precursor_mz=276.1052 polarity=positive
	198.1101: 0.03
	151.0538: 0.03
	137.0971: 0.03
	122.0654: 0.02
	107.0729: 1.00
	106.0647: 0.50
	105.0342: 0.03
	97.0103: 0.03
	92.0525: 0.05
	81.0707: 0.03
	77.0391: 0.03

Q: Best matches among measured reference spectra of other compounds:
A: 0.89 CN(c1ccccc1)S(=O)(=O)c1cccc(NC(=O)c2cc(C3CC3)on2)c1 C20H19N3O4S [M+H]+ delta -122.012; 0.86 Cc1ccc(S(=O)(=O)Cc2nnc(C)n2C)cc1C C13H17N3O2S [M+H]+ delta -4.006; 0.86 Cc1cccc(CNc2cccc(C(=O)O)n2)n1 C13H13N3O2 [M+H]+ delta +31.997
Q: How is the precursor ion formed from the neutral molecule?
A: [M+H]+
Q: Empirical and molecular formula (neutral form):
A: C15H17NO2S
Q: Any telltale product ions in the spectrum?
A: 77.0391 = phenyl
Q: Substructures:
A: aniline nitrogen; sulfonamide; benzene ring
Q: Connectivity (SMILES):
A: CCc1ccc(S(=O)(=O)N(C)c2ccccc2)cc1
Q: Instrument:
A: Bruker timsTOF Pro 2
Q: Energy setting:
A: 40 eV
Q: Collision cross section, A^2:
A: 162.9
